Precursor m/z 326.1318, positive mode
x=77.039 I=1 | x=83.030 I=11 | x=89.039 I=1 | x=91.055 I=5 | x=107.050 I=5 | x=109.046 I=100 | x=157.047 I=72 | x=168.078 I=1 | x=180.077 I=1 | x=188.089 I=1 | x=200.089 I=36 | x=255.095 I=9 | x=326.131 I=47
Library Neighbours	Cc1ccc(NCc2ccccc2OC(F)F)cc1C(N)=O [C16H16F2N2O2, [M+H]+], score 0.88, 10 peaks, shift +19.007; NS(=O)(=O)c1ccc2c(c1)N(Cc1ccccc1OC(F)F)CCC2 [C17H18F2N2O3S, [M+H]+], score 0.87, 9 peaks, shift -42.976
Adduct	[M+H]+
Neutral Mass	325.1238
Formula	C15H17F2N3O3
Rdbe	8
Groups	amide; tertiary amine; benzene ring
Smiles	Cc1cc(NC(=O)CN(C)Cc2ccccc2OC(F)F)no1
Instrument	Bruker timsTOF Pro 2
Collision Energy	stepped 20/40/60 eV
Ccs	170.4
